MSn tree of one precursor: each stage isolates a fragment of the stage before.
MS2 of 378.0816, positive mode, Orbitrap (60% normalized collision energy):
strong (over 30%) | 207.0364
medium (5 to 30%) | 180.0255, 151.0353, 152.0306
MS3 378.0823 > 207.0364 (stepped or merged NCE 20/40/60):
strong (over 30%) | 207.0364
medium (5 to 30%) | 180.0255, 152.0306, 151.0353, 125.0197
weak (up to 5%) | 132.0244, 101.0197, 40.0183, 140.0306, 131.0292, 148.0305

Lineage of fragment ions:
C18H15ClF2N3O2+ -(C8H10ClNO)-> C10H5F2N2O+
{"adduct": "[M+H]+", "formula": "C18H14ClF2N3O2", "smiles": "O=C(NCC(O)c1cccc(Cl)c1)c1cn[nH]c1-c1c(F)cccc1F"}
